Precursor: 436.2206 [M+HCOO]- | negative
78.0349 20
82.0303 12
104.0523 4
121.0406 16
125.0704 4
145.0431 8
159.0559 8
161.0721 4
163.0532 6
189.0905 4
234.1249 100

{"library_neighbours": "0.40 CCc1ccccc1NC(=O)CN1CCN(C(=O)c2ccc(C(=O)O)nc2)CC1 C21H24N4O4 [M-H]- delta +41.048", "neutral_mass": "391.2220", "formula": "C19H29N5O4", "smiles": "CN1CCOC(CNC(=O)c2cncc(C(=O)NCC3CN(C)CCO3)c2)C1", "instrument": "Bruker timsTOF Pro 2", "collision_energy": "60 eV", "ccs": "210.2"}
